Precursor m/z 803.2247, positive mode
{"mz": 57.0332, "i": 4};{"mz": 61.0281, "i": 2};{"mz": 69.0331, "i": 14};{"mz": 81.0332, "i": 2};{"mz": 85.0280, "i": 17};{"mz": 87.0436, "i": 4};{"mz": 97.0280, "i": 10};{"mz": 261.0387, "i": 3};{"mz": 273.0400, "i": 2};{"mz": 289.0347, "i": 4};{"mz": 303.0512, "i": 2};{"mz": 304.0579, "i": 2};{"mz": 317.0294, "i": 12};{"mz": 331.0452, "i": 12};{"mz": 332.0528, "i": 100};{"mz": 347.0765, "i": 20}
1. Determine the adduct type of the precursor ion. [M+H]+
2. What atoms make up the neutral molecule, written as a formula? C34H42O22
3. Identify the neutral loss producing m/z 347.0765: C17H28O14
4. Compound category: Phenylpropanoids and polyketides > Flavonoids > Flavonoid glycosides
5. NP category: Shikimates and Phenylpropanoids > Flavonoids > Flavonols
6. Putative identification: 3-O-[b-D-Apiofuranosyl-(1-2)-[b-D-glucopyranosyl-(
7. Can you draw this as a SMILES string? COc1cc(-c2oc3cc(O)c(OC)c(O)c3c(=O)c2OC2OC(COC3OC(CO)C(O)C(O)C3O)C(O)C(O)C2OC2OCC(O)(CO)C2O)ccc1O
8. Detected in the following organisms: Spinacia oleracea
9. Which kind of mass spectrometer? Orbitrap ID-X
10. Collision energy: NCE 60
